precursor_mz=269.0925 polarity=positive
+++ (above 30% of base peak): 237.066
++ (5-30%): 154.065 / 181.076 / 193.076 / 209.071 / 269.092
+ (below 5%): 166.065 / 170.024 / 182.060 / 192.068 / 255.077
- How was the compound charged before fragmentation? [M+H]+
- Mass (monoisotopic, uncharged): 268.0848
- Candidate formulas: C8H12N8OS (-0.9 ppm), C15H12N2O3 (+1.6 ppm), C10H15F3N2OS (-1.8 ppm); 15 CHNOPSFCl formulas within 5 ppm
- Molecular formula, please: C15H12N2O3
- Which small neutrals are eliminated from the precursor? CH4O (methanol) to 237.066
- Which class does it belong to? Organoheterocyclic compounds > Isoquinolines and derivatives > Isoquinolones and derivatives
- Write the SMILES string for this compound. COC(=O)c1[nH]c(=O)c2ccccc2c1-c1ccc[nH]1
- Instrument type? Orbitrap ID-X
- Collision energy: stepped or merged NCE 15/20/60
